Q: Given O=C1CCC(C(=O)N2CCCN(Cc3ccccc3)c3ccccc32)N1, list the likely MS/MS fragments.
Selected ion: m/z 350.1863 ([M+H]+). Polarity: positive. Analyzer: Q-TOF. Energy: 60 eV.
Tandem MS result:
65.0393 = 2, 84.0450 = 4 (C4H6NO+), 91.0546 = 100 (C7H7+), 119.0607 = 12 (C7H7N2+), 130.0655 = 3 (C9H8N+)
133.0762 = 3 (C8H9N2+), 147.0917 = 2 (C9H11N2+), 148.0998 = 5 (C9H12N2+), 184.1123 = 3 (C13H14N+), 211.1233 = 5 (C14H15N2+)
CCS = 176.7
